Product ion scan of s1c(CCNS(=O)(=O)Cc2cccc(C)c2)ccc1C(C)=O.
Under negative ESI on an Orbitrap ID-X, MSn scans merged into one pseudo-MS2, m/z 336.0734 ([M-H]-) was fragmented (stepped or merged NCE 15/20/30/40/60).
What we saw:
56.980:70 96.004:382(C5H4S-) 97.012:188(C5H5S-) 106.042:75 111.027:44(C6H7S-) 123.999:357(C6H4OS-) 139.022:1000(C7H7OS-) 336.073:43(C16H18NO3S2-)
